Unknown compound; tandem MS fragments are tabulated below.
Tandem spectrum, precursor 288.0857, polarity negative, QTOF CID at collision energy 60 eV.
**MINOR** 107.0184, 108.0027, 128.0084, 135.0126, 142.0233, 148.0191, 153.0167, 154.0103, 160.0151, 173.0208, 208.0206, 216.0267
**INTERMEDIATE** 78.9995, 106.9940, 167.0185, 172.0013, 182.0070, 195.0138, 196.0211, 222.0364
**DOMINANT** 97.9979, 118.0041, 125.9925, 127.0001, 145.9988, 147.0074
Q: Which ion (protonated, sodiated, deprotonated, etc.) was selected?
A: [M-H]-
Q: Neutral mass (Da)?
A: 289.0926
Q: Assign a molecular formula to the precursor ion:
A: C13H13F3NO3-
Q: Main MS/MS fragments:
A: 196.0211 C9H4F2NO2-, 195.0138 C9H3F2NO2-, 172.0013 C7HF3NO-, 167.0185 C8H3F2NO-, 147.0074 C6H2F3O-, 145.9988 C6HF3O-, 127.0001 C6HF2O-, 118.0041 C5HF3-
Q: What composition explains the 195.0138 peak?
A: C9H3F2NO2-
Q: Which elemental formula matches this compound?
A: C13H14F3NO3
Q: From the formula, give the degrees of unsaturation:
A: 6
Q: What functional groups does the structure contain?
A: amide; phenol; benzene ring; aryl fluoride
Q: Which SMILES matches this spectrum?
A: CC1CCOCCN1C(=O)c1cc(F)c(F)c(O)c1F
